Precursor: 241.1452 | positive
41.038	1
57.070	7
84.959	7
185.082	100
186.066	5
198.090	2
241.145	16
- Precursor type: [M+H]+
- Formula: C14H16N4
- Which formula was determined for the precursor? C14H17N4+
- Rings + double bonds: 9
- How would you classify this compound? Quinolines and derivatives / Imidazoquinolines
- What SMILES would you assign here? CC(C)Cn1cnc2c(N)nc3ccccc3c21
- Name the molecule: Imiquimod
- Instrument: Orbitrap ID-X
- Collision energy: NCE 45%
